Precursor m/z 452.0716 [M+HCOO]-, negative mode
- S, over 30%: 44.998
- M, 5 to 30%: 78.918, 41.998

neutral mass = 407.0732
formula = C19H22BrNO4
diagnostic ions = 78.918 = bromide; 41.998 = cyanate
smiles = COc1ccc(Br)c(C(=O)NCC(OCCO)c2ccc(C)cc2)c1
instrument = Orbitrap ID-X
collision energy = 60% (normalized)
